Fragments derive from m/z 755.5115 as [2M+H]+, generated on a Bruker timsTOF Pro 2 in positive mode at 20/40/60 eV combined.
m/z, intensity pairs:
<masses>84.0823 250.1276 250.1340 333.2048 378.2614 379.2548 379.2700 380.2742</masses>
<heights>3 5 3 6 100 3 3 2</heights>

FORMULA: C18H31N7O2
FRAGMENTS: 378.2614 C18H32N7O2+
DIAGNOSTIC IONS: 84.0823 = tetrahydropyridinium (piperidine type)
GROUPS: methoxy; secondary amine; urea; piperidine; pyrrolidine; pyrimidine
SMILES: CNc1nccc(N2CC(NC3CCN(C(=O)N(C)C)CC3)C(OC)C2)n1
